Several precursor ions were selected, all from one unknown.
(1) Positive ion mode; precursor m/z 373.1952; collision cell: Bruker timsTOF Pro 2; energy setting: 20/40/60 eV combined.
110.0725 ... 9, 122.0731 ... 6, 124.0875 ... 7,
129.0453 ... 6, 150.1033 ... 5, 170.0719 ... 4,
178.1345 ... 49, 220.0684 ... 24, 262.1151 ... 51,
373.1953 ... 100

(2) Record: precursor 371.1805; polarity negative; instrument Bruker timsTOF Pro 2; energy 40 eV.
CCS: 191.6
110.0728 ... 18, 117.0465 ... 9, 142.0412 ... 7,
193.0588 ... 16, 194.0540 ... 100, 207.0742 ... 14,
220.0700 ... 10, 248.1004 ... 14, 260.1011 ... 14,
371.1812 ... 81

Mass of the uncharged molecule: 372.1879 from 373.1952 as [M+H]+, 372.1878 from 371.1805 as [M-H]-.
Which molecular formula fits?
C19H22F2N6
Label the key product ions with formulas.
from the [M-H]- precursor, 248.1004 C13H12F2N3-; 207.0742 C11H9F2N2-; 194.0540 C9H6F2N3-; 193.0588 C10H7F2N2-; 110.0728 C5H8N3-
Assigned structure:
Cc1cc(N2CCCC(Nc3nc(C(F)F)nc4ccccc34)C2)n(C)n1
Known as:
2-(difluoromethyl)-N-[1-(1,3-dimethyl-1H-pyrazol-5-yl)piperidin-3-yl]quinazolin-4-amine
